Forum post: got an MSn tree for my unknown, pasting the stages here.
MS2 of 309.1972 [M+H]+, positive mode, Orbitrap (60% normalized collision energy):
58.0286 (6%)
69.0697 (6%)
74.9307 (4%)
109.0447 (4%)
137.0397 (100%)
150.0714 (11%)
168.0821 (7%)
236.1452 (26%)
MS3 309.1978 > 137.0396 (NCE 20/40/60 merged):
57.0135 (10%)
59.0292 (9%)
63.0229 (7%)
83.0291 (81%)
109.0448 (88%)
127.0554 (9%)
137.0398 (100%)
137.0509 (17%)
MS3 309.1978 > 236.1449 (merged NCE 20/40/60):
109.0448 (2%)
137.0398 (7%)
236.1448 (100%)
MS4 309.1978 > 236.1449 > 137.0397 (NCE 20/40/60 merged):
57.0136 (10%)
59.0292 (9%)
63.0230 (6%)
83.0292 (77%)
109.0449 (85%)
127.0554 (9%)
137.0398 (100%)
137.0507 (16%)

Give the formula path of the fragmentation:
C17H26FN2O2+ -(C9H20N2O)-> C8H6FO+
C17H26FN2O2+ -(C3H7NO)-> C14H19FNO+ -(C6H13N)-> C8H6FO+
1. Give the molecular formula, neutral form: C17H25FN2O2
2. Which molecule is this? CCR2 antagonist 3
3. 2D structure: Cc1cc(C(=O)N(C)C(CN2CC(O)C2)C(C)C)ccc1F
